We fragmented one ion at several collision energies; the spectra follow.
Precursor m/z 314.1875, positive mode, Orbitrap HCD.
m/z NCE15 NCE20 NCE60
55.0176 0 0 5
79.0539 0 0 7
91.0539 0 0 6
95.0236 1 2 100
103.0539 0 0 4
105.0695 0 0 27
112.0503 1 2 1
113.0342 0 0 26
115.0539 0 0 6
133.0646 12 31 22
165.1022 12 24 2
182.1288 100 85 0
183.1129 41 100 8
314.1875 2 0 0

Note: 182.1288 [C9H16N3O+] is the top peak at low CE, replaced by 95.0236 [C4H3N2O+] once the energy is high.
Q: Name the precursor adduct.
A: [M+H]+
Q: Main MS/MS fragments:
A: 182.1288 C9H16N3O+; 165.1022 C9H13N2O+; 133.0646 C9H9O+; 105.0695 C8H9+; 95.0236 C4H3N2O+
Q: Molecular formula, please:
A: C18H23N3O2
Q: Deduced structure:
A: c1cc(C(=O)NC2c3ccccc3CC2O)nn1C(CC)CC
